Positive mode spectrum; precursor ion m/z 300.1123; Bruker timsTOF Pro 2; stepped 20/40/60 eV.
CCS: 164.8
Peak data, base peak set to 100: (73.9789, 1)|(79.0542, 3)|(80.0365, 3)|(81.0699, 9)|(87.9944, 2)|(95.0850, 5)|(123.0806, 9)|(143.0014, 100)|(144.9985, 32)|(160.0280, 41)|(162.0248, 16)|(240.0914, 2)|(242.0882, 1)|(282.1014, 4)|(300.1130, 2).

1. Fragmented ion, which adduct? [M+H]+
2. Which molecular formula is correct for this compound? C13H18ClN3O3
3. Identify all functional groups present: carboxylic acid; amide; pyrazole; aryl chloride
4. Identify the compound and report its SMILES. Cn1cc(Cl)c(C(=O)NC2(CC(=O)O)CCCCC2)n1
